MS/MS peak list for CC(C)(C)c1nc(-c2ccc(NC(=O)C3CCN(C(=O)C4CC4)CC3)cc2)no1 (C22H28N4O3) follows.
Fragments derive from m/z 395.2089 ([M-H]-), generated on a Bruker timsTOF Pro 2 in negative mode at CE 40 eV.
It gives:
158.0363:100[C8H4N3O-] 310.1430:16 131.0490:10[C9H7O-] 395.2083:7[C22H27N4O3-] 241.1098:4[C13H13N4O-] 216.1131:4[C12H14N3O-] 266.1293:2[C16H16N3O-]
